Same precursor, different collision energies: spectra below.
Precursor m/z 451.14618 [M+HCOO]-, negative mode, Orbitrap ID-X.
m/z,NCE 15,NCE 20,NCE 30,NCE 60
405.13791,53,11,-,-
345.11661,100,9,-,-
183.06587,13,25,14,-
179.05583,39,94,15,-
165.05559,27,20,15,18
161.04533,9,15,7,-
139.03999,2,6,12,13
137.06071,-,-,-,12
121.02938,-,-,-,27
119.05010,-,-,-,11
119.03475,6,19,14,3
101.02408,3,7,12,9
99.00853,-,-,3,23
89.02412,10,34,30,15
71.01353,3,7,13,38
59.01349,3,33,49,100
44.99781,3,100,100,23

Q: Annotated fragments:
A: 405.13791 C17H25O11-; 183.06587 C9H11O4-; 179.05583 C6H11O6-; 165.05559 C9H9O3-; 161.04533 C6H9O5-; 139.03999 C7H7O3-; 137.06071 C8H9O2-; 121.02938 C7H5O2-
Q: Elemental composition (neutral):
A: C17H26O11
Q: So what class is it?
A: Prenol lipids / Terpene glycosides
Q: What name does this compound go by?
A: 8-O-Acetylharpagide
Q: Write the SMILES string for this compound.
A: C1=COC(OC2OC(CO)C(O)C(O)C2O)C2C(C)(OC(C)=O)CC(O)C12O
Q: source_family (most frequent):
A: Lamiaceae
